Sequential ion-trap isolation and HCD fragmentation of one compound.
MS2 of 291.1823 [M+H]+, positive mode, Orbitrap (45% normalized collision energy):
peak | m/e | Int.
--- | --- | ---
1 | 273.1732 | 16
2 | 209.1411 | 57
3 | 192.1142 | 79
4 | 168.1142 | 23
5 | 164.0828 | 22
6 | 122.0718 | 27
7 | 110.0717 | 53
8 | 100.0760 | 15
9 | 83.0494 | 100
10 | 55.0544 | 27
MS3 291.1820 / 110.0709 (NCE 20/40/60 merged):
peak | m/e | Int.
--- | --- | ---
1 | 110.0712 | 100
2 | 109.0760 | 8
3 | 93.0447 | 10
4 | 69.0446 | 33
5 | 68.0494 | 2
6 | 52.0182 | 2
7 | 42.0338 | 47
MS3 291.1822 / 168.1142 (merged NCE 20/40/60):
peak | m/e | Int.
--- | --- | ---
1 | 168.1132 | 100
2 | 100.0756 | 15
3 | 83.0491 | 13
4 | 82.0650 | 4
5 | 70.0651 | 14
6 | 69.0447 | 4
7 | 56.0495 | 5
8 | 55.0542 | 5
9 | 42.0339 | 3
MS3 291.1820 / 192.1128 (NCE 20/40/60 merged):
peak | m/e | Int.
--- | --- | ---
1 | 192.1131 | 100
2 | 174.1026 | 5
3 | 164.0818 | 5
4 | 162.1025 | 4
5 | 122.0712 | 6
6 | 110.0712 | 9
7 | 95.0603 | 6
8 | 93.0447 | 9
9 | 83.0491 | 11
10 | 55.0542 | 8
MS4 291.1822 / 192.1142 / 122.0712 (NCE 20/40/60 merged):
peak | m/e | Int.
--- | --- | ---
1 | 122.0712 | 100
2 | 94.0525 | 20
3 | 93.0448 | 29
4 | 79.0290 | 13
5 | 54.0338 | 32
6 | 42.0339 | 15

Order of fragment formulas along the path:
C15H23N4O2+, minus C10H15NO2 gives C5H8N3+
C15H23N4O2+, minus C7H9NO gives C8H14N3O+
C15H23N4O2+, minus C5H9NO gives C10H14N3O+, minus C4H6O gives C6H8N3+
Neutral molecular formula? C15H22N4O2. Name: 2-methyl-N-[(3S,4S)-3-[(2-methylpyrimidin-4-yl)amino]oxan-4-yl]cyclopropane-1-carboxamide. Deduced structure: Cc1nccc(NC2COCCC2NC(=O)C2CC2C)n1.
